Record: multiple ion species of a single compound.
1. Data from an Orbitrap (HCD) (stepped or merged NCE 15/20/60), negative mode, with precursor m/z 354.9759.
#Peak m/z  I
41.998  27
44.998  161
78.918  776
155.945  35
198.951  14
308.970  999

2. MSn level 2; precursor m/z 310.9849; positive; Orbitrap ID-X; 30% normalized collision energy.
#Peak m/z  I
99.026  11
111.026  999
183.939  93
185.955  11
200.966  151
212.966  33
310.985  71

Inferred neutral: 309.9777 from 354.9759 as [M+HCOO]-, 309.9776 from 310.9849 as [M+H]+
What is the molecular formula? C12H11BrN2OS. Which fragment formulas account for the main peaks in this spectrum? from the [M+HCOO]- precursor, 308.970 C12H10BrN2OS-; 155.945 C5H3BrN-; 78.918 Br-. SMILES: O=C(NCCc1cccs1)c1cncc(Br)c1.
